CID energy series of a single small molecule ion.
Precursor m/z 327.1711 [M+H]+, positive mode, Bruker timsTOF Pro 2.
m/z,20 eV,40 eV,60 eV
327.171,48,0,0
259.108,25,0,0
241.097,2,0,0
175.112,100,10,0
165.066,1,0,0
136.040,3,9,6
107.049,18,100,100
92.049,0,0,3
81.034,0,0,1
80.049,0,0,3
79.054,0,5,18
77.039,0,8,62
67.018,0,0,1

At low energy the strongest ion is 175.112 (C12H15O+), but at high energy 107.049 (C7H7O+) outgrows it.
Q: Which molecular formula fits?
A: C19H22N2O3
Q: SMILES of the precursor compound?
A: c1ccc(OC2CCCC2)cc1CNC(=O)c1c[nH]c(C)cc1=O
